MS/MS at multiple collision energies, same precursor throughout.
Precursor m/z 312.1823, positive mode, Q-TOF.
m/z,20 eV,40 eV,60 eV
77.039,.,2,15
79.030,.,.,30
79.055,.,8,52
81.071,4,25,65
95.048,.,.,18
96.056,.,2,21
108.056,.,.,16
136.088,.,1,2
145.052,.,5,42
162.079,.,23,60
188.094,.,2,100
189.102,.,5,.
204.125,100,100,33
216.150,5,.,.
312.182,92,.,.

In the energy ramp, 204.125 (C10H14N5+) starts as the base peak and 188.094 (C9H10N5+) ends as it.
1. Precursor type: [M+H]+
2. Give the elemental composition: C17H21N5O
3. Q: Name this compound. N-[3-(propan-2-yl)-1-(pyrimidin-2-yl)-1H-pyrazol-5-yl]cyclohex-3-ene-1-carboxamide
4. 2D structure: CC(C)c1cc(NC(=O)C2CC=CCC2)n(-c2ncccn2)n1
